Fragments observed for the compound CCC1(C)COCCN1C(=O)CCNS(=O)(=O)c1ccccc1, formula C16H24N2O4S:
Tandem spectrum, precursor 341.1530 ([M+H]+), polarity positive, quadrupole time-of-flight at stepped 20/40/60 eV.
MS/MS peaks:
m/z 255.081 intensidad 100.0 (C11H15N2O3S+) / m/z 98.061 intensidad 39.2 (C5H8NO+) / m/z 77.039 intensidad 21.2 (C6H5+) / m/z 141.001 intensidad 17.2 (C6H5O2S+) / m/z 86.061 intensidad 11.0 (C4H8NO+) / m/z 273.091 intensidad 10.7 (C11H17N2O4S+) / m/z 170.028 intensidad 8.6 (C7H8NO2S+) / m/z 130.123 intensidad 2.8 (C7H16NO+)
